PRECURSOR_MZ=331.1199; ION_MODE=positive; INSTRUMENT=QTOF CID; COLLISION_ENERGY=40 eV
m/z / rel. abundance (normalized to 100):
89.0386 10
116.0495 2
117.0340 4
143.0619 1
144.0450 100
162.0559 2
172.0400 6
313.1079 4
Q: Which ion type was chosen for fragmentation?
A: [M+H]+
Q: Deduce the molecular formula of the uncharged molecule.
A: C19H14N4O2
Q: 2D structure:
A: O=C(Nc1cccc(-c2ccn[nH]2)c1)c1cc2ccccc2c(=O)[nH]1
